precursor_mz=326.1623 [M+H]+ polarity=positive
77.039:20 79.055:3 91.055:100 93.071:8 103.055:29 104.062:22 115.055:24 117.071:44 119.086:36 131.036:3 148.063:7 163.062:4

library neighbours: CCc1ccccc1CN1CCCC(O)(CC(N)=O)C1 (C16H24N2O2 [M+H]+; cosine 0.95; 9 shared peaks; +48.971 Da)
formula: C17H19N5O2
fragments: 119.086 C9H11+, 117.071 C9H9+, 91.055 C7H7+
smiles: COC(=O)Cn1ncc2c(NCCc3cccc(C)c3)ncnc21
instrument: Bruker timsTOF Pro 2
collision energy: 60 eV
ccs: 175.1
